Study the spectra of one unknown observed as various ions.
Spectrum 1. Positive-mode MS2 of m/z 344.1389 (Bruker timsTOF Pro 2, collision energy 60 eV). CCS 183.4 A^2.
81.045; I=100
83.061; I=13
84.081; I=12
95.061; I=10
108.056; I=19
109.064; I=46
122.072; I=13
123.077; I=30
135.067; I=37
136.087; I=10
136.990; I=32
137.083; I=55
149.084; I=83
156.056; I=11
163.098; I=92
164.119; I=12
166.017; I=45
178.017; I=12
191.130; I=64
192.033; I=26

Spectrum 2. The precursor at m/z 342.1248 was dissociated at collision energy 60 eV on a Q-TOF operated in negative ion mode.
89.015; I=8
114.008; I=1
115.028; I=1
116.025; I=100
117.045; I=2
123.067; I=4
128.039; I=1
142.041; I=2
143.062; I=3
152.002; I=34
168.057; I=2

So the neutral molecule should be 343.1316 from 344.1389 as [M+H]+; 343.1321 from 342.1248 as [M-H]-.
Question: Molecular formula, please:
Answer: C16H18ClN7
Question: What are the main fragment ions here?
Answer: from the [M-H]- precursor, 152.002 C6H3ClN3-, 123.067 C5H7N4-, 116.025 C6H2N3-, 89.015 C5HN2-
Question: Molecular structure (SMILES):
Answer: CNc1cc(N2CCCC2CNc2ncc(C#N)cc2Cl)ncn1
